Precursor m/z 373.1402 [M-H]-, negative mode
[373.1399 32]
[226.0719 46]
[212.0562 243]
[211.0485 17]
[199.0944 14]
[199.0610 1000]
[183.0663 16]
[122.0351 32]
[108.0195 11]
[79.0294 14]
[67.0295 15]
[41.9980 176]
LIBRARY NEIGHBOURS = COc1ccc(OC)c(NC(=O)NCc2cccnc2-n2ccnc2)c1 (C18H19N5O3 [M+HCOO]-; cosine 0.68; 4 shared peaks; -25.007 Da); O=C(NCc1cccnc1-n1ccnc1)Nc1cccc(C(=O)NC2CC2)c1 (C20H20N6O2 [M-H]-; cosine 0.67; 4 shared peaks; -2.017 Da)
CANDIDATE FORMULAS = C17H24F2N2O3S (-0.3 ppm), C17H22ClF3N4 (-2.8 ppm), C20H18N6O2 (-4.4 ppm), C15H29F2O4PS (-4.7 ppm); 48 CHNOPSFCl formulas within 5 ppm
FORMULA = C20H18N6O2
CLASS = Benzenoids > Benzene and substituted derivatives > Anilides
SMILES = Cc1ccc(C)c(NC(=O)Cn2cnc(-c3noc(-c4ccncc4)n3)c2)c1
INSTRUMENT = Orbitrap ID-X
COLLISION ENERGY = 30% (normalized)
